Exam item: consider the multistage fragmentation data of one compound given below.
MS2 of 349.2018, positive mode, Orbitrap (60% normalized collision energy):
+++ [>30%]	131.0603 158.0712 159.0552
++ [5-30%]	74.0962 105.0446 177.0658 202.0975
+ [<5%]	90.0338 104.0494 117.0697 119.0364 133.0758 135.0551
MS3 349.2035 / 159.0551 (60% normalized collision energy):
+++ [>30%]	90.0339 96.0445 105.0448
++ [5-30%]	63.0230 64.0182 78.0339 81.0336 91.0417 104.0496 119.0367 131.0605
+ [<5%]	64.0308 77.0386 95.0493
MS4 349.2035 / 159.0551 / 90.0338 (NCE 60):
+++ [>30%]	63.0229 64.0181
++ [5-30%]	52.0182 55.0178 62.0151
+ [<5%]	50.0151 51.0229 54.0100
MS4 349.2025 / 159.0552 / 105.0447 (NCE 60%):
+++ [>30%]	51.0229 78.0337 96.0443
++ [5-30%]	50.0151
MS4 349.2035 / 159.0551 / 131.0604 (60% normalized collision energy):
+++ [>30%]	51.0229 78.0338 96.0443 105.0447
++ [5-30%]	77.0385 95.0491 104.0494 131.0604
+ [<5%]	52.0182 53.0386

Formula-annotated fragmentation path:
C21H25N4O+, minus C12H18N2 gives C9H7N2O+, minus C3H2O gives C6H5N2+
C21H25N4O+, minus C12H18N2 gives C9H7N2O+, minus CO gives C8H7N2+
Anyone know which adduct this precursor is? [M+H]+. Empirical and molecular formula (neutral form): C21H24N4O. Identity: 2-(4-ethylphenyl)-1-{3-methylimidazo[1,5-a]pyridine-1-carbonyl}piperazine. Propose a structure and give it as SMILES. CCc1ccc(C2CNCCN2C(=O)c2nc(C)n3ccccc23)cc1.
